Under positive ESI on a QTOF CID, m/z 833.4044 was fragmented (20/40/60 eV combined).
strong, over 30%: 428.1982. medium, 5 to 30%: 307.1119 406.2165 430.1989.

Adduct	[2M+Na]+
Formula	C21H31N3O3S
